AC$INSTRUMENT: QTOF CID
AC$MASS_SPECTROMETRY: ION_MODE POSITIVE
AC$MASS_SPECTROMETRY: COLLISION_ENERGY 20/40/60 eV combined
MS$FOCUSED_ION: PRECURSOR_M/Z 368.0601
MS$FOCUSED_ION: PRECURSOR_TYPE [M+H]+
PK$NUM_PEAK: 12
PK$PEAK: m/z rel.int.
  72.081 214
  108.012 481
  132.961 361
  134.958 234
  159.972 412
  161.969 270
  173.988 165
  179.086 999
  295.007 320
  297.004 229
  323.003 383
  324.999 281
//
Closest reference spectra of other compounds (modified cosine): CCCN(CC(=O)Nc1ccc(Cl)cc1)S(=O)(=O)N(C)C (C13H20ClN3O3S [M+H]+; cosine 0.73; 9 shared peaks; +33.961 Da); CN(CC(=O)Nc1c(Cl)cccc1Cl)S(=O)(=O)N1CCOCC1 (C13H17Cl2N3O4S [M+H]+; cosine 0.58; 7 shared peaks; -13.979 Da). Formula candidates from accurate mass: C13H19Cl2N3O3S (+1.1 ppm), C9H19Cl2N3O8 (-5.7 ppm), C20H14FNOS2 (+7.5 ppm), C11H18Cl2F3N3OS (+7.8 ppm), C11H12ClF2N5O5 (+9.0 ppm); 141 CHNOPSFCl formulas within 10 ppm. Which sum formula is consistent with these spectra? C13H19Cl2N3O3S. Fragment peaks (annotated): 323.003 C11H13Cl2N2O3S+, 295.007 C10H13Cl2N2O2S+, 179.086 C6H15N2O2S+, 159.972 C6H4Cl2N+, 108.012 C2H6NO2S+. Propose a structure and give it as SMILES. CCCN(CC(=O)Nc1cc(Cl)ccc1Cl)S(=O)(=O)N(C)C. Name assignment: N-(2,5-dichlorophenyl)-2-[(dimethylsulfamoyl)(propyl)amino]acetamide.
